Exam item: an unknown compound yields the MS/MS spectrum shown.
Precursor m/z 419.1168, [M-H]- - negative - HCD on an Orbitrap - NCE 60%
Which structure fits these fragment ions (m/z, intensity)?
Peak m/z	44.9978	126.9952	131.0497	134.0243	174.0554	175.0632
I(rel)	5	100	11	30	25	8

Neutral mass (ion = [M-H]-): 419.1168 + 1.0073 = 420.1241 Da.
Mass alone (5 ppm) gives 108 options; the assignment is C24H21ClN2O3, error 0.0 ppm, RDBE 15.
Fragment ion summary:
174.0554 C10H8NO2-, loss of C14H12ClNO
134.0243 C7H4NO2-, loss of C17H16ClNO
131.0497 C9H7O-, loss of C15H13ClN2O2
126.9952 C6H4ClO-, loss of C18H16N2O2
Top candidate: AMPK activator 4, C24H21ClN2O3, SMILES CC(C)(Oc1ccc(Cl)cc1)C(=O)Nc1ccc(OCc2ccc(C#N)cc2)cc1
